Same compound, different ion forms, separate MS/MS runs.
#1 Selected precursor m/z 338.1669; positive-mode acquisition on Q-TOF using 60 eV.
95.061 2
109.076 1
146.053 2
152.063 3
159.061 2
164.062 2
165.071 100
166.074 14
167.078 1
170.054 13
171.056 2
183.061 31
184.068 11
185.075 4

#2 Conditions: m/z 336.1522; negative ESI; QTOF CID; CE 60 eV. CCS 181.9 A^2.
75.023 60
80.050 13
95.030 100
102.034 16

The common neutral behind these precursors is 337.1596 from 338.1669 as [M+H]+, 337.1595 from 336.1522 as [M-H]-.
{"formula": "C20H20FN3O", "fragments": "from the [M+H]+ precursor, 185.075 C13H10F+; 183.061 C13H8F+; 165.071 C10H10FO+", "name": "N-[(3-fluorophenyl)(phenyl)methyl]-3-(1-methyl-1H-pyrazol-4-yl)propanamide", "smiles": "Cn1cc(CCC(=O)NC(c2ccccc2)c2cccc(F)c2)cn1"}
